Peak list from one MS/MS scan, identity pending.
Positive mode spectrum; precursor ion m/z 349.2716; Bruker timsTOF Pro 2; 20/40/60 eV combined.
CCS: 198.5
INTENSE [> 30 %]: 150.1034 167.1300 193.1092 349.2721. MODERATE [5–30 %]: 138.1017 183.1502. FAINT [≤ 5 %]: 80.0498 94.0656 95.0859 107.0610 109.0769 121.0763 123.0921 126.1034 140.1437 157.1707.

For [M+H]+ the neutral molecule weighs 349.2716 - 1.0073 = 348.2643.
Mass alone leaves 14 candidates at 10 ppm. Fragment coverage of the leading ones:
C18H32N6O +1.6 ppm, 98%
C15H33FN6O2 -1.7 ppm, 8%
C18H40N2S2 +3.0 ppm, 40%
C17H36N2O5 +5.5 ppm, 40%
Alternative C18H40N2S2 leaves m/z 167.1300 unexplained; C18H32N6O annotates it as C8H15N4+.
Most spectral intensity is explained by C18H32N6O; it sits at +1.6 ppm with RDBE 6.
Subformula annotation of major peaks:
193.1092 C9H13N4O+, loss of C9H20N2
183.1502 C10H19N2O+, loss of C8H14N4
167.1300 C8H15N4+, loss of C10H18N2O
150.1034 C8H12N3+, loss of C10H21N3O
138.1017 C7H12N3+, loss of C11H21N3O
109.0769 C6H9N2+, loss of C12H24N4O
107.0610 C6H7N2+, loss of C12H26N4O
Suggested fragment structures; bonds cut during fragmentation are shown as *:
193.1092 *C(=O)NCc1cc(C)nc(N(C)C)n1
183.1502 *C(=O)NC1CCC(CN(C)C)CC1
167.1300 *NCc1cc(C)nc(N(C)C)n1
150.1034 *Cc1cc(C)nc(N(C)C)n1
The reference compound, Cc1cc(CNC(=O)NC2CCC(CN(C)C)CC2)nc(N(C)C)n1, has the formula C18H32N6O.
